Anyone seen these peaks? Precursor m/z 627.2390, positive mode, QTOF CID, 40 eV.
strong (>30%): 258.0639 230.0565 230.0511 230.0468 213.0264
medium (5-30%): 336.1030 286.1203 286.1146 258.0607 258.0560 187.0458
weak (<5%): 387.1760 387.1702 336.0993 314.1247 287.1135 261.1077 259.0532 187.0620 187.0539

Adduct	[2M+H]+
Formula	C13H14F3N5O
